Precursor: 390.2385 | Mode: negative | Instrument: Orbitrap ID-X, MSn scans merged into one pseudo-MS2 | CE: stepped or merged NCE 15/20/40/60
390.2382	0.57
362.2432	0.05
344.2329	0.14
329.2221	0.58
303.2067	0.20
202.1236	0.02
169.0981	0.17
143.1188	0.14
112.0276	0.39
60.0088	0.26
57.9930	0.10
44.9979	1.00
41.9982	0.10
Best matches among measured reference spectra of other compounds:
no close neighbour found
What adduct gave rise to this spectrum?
[M-H]-
Which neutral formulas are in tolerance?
C22H34FN3S (+0.1 ppm), C16H34ClN7O2 (-1.2 ppm), C20H36F2NO2P (+1.5 ppm), C21H33N3O4 (-3.4 ppm); 16 CHNOPSFCl formulas within 5 ppm
Predicted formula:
C21H33N3O4
Class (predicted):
Hybrid peptides
Assigned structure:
CNC(=O)C(NC(=O)C(CCCc1ccccc1)C(C)N(O)C=O)C(C)(C)C
